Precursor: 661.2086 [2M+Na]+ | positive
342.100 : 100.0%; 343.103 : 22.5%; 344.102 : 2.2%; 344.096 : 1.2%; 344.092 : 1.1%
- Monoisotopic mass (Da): 319.1103
- Suggest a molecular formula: C14H17N5O2S
- Precursor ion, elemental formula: C28H34N10NaO4S2+
- Which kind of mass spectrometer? Bruker timsTOF Pro 2
- Which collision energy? 20/40/60 eV combined
- Collision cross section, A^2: 264.5
